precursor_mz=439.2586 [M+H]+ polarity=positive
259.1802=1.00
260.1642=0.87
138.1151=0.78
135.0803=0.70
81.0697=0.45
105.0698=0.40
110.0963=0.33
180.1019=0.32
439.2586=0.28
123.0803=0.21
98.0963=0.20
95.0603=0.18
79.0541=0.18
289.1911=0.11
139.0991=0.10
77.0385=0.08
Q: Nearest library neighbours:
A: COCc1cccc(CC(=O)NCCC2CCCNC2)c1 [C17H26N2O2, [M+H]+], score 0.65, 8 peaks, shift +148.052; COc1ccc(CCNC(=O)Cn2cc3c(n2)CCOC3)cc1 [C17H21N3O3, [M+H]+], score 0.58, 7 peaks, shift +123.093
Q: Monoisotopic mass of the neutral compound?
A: 438.2519
Q: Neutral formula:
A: C26H34N2O4
Q: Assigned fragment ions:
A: 260.1642 C16H22NO2+, 259.1802 C16H23N2O+, 138.1151 C8H14N2+
Q: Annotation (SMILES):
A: c1(C)ccc(C)cc1OCC(=O)NC1CCCCC1NC(=O)COc1cc(C)ccc1C
Q: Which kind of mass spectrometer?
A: Orbitrap ID-X, MSn scans merged into one pseudo-MS2
Q: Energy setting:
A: merged NCE 20/30/40/60
